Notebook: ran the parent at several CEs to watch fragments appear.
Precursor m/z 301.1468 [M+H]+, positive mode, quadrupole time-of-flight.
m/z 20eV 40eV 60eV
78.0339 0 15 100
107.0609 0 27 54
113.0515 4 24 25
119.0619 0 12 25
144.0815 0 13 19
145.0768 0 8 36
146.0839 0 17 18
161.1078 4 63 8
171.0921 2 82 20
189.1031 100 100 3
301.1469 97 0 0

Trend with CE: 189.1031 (C11H13N2O+) dominant early, 78.0339 (C5H4N+) dominant late.
FRAGMENTS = 189.1031 C11H13N2O+; 171.0921 C11H11N2+; 161.1078 C10H13N2+; 113.0515 C5H6FN2+; 107.0609 C6H7N2+; 78.0339 C5H4N+
FORMULA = C16H17FN4O
SMILES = c1cc(NC(=O)C2CN(c3ccccn3)CC2C)c(F)cn1
